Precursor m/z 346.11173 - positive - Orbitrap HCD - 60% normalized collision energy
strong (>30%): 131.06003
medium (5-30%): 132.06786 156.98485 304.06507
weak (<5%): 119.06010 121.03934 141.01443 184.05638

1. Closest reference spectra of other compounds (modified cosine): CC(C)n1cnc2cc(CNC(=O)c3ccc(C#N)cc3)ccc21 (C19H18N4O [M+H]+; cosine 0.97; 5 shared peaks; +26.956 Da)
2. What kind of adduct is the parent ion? [M+H]+
3. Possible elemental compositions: C18H17ClFN3O (+0.1 ppm), C13H14F3N5O3 (-1.2 ppm), C14H18F2N3O3P (-2.7 ppm), C15H18ClF2N3O2 (-3.2 ppm), C11H14ClF2N9 (+4.6 ppm); 37 CHNOPSFCl formulas within 5 ppm
4. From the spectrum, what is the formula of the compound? C18H17ClFN3O
5. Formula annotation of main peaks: 304.06507 C15H12ClFN3O+, 132.06786 C8H8N2+, 131.06003 C8H7N2+
6. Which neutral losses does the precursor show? C3H6 (propene) to 304.06507
7. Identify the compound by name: 2-CHLORO-6-FLUORO-N-{[1-(PROPAN-2-YL)-1H-1,3-BENZODIAZOL-5-YL]METHYL}BENZAMIDE
8. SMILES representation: CC(C)n1cnc2cc(CNC(=O)c3c(F)cccc3Cl)ccc21
